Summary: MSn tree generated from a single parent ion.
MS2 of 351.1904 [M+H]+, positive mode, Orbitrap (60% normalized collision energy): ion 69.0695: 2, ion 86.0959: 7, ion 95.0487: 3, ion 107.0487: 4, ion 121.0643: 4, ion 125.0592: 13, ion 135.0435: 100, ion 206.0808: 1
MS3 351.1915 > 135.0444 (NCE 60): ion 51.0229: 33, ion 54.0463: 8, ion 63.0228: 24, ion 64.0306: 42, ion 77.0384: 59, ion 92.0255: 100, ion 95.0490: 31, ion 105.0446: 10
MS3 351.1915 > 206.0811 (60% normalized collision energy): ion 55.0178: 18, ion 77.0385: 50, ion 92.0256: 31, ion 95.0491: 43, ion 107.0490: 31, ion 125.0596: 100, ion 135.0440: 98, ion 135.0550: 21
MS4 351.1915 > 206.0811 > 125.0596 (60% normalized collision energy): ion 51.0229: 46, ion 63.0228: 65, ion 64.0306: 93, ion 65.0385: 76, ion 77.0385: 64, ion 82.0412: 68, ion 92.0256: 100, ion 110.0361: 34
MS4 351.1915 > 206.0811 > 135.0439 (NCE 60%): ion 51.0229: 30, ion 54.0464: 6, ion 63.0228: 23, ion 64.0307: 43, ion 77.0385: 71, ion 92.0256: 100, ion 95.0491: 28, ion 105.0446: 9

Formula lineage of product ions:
C18H27N2O5+ -(C10H20N2O3)-> C8H7O2+
C18H27N2O5+ -(C7H15NO2)-> C11H12NO3+ -(C4H3NO)-> C7H9O2+
C18H27N2O5+ -(C7H15NO2)-> C11H12NO3+ -(C3H5NO)-> C8H7O2+
{"formula": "C18H26N2O5", "smiles": "COC(=O)C(CC(C)C)NC(=O)CCNC(=O)c1cccc(OC)c1"}
